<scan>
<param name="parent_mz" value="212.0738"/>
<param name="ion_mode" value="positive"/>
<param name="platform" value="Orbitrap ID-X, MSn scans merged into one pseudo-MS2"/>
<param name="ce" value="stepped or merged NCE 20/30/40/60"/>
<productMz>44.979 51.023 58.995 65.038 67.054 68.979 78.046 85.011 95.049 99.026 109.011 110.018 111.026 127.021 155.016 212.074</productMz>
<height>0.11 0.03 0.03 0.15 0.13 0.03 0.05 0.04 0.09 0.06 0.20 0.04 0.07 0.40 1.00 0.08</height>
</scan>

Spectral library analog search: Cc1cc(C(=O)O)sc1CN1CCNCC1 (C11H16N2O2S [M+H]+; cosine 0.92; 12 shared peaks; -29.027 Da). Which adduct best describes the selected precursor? [M+H]+. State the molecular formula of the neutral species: C10H13NO2S. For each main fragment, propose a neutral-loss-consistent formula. 155.016 C7H7O2S+; 127.021 C6H7OS+; 109.011 C6H5S+; 67.054 C5H7+; 65.038 C5H5+. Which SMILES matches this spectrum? N1(C(C)C)Cc2cc(C(=O)O)sc2C1.
